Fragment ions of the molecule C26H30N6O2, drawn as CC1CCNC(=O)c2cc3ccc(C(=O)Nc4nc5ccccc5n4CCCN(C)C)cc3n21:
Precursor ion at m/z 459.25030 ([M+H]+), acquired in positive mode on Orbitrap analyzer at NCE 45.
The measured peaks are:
mz,intensity,formula
241.09780,999,C14H13N2O2+
86.09627,304,C5H12N+
58.06503,60,C3H8N+
84.08066,26,C5H10N+
